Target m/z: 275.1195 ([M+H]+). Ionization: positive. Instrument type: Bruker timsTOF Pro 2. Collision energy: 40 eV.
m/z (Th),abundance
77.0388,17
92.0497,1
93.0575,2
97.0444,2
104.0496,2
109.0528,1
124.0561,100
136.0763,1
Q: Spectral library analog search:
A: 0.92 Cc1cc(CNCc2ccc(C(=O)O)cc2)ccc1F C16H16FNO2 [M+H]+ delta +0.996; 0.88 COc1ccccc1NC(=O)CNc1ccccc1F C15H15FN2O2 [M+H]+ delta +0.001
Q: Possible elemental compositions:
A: C15H15FN2O2 (+1.7 ppm), C10H16ClFN6 (+4.8 ppm), C8H12F2N8O (+7.3 ppm); 25 CHNOPSFCl formulas within 10 ppm
Q: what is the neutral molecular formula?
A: C15H15FN2O2
Q: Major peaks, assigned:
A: 124.0561 C7H7FN+, 77.0388 C6H5+
Q: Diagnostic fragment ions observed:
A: 77.0388 = phenyl
Q: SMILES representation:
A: COc1ccc(NC(=O)CNc2ccccc2F)cc1
